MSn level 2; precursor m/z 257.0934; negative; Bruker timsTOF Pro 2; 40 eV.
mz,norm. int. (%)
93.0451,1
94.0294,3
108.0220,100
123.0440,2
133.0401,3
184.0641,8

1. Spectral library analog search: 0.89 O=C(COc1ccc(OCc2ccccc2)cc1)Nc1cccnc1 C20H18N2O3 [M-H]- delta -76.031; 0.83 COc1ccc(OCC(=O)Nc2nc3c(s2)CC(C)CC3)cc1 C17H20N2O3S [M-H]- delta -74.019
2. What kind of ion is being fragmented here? [M-H]-
3. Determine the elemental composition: C14H14N2O3
4. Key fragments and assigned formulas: 108.0220 C6H4O2-
5. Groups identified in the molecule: amide, methoxy, benzene ring, pyridine
6. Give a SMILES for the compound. c1cc(OCC(=O)Nc2cccnc2)ccc1OC
